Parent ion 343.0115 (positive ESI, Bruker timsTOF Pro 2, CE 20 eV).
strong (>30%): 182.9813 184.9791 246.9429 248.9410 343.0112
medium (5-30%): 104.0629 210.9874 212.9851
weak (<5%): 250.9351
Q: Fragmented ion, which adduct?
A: [M+H]+
Q: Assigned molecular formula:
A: C13H15BrN2O2S
Q: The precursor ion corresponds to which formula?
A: C13H16BrN2O2S+
Q: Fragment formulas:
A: 246.9429 C8H8BrO2S+; 182.9813 C8H8Br+; 104.0629 C8H8+
Q: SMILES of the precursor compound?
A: Cc1cc(C)n(S(=O)(=O)c2cc(C)c(Br)cc2C)n1
